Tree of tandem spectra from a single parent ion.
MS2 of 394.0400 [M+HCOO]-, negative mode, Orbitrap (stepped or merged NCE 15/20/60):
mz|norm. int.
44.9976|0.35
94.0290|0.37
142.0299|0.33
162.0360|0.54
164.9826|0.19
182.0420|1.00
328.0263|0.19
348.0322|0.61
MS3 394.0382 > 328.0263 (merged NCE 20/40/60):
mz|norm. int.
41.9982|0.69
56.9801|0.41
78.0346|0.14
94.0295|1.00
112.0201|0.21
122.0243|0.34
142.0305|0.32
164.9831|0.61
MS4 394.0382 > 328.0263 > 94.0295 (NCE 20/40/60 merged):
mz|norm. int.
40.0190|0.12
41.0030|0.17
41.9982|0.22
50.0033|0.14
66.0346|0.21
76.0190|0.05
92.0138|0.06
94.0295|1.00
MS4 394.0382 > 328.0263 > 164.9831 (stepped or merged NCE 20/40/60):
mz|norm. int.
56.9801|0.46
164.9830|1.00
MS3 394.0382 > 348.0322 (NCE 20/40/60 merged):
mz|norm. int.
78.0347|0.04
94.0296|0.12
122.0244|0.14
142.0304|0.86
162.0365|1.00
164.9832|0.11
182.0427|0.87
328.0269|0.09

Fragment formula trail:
C15H15F3NO4S2- -(CH2O2)-> C14H13F3NO2S2-
1. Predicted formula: C14H14F3NO2S2
2. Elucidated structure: O=C(CCC(F)(F)F)NCC(O)c1ccc(-c2ccsc2)s1
